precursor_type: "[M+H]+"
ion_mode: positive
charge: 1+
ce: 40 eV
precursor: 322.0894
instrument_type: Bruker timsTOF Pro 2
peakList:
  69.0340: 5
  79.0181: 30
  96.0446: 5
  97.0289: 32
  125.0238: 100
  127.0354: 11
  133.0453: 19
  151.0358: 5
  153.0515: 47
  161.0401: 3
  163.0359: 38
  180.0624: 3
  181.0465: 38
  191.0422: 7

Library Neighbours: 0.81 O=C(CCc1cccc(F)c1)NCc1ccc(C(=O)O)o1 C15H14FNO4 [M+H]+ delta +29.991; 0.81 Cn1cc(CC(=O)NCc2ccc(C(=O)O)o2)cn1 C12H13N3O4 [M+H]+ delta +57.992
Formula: C16H13F2NO4
Fragments: 181.0465 C10H7F2O+; 163.0359 C10H5F2+; 153.0515 C9H7F2+; 133.0453 C9H6F+; 127.0354 C7H5F2+; 125.0238 C6H5O3+; 97.0289 C5H5O2+; 79.0181 C5H3O+
Smiles: O=C(O)c1ccc(CNC(=O)C2CC2c2ccc(F)c(F)c2)o1
